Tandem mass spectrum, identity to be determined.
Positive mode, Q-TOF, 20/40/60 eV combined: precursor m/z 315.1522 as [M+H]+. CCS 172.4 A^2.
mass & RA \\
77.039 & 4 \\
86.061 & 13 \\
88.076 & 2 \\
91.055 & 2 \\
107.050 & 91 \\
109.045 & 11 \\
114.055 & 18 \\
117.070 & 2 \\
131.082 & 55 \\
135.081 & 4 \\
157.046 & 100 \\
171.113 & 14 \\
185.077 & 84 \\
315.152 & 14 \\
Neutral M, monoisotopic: 314.1442. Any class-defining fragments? 91.055 = benzyl/tropylium. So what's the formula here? C15H20F2N2O3. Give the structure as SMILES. CCC(NC(=O)N1CCCCO1)c1ccc(OC(F)F)cc1.
